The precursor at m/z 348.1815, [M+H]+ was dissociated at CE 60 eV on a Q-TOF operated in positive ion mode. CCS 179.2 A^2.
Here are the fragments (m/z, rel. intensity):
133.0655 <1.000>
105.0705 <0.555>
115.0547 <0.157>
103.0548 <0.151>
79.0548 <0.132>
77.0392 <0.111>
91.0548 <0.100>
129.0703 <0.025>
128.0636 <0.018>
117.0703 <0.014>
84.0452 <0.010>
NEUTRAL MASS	347.1733
PRECURSOR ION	C19H26NO5+
FRAGMENTS	133.0655 C9H9O+; 115.0547 C9H7+; 105.0705 C8H9+; 103.0548 C8H7+; 79.0548 C6H7+
DIAGNOSTIC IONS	91.0548 = benzyl/tropylium; 77.0392 = phenyl
FORMULA	C19H25NO5
RDBE	8
GROUPS	carboxylic acid; amide; benzene ring
SMILES	O=C(O)CCN(C(=O)CC1OCCc2ccccc21)C1CCOCC1
NAME	3-[2-(3,4-dihydro-1H-2-benzopyran-1-yl)-N-(oxan-4-yl)acetamido]propanoic acid
